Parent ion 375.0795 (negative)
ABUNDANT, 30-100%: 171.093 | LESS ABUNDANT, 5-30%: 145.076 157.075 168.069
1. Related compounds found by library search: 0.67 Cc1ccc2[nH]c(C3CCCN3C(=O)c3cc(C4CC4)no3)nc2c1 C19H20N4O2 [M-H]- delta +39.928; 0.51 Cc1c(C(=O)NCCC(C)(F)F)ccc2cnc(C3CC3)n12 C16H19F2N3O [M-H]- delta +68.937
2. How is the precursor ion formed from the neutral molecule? [M+Cl]-
3. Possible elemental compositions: C16H22ClN2O2P (-1.9 ppm), C18H17ClN4O (+3.0 ppm), C19H12N6O (+8.3 ppm); 83 CHNOPSFCl formulas within 10 ppm
4. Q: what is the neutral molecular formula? C18H17ClN4O
5. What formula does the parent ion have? C18H17Cl2N4O-
6. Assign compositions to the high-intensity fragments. 171.093 C11H11N2-; 168.069 C11H8N2-; 145.076 C9H9N2-
7. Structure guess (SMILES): Cc1ccc2[nH]c(C3CCCN3C(=O)c3ccc(Cl)cn3)nc2c1
8. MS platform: Bruker timsTOF Pro 2
9. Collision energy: 60 eV
10. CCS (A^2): 187.8
